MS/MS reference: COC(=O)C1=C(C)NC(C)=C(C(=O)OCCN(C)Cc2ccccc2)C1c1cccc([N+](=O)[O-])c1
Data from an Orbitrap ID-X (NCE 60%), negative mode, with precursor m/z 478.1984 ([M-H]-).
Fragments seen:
265.0713 [2], 239.0452 [5], 224.0708 [14] "C14H10NO2-", 206.0613 [2], 164.0712 [8] "C9H10NO2-", 163.0635 [3] "C9H9NO2-", 150.0557 [5] "C8H8NO2-", 149.0476 [5] "C8H7NO2-", 122.0243 [23] "C6H4NO2-", 108.0212 [12], 106.0656 [2] "C7H8N-", 95.0133 [5] "C5H3O2-", 92.0263 [42], 82.0055 [4], 45.9930 [100] "NO2-"
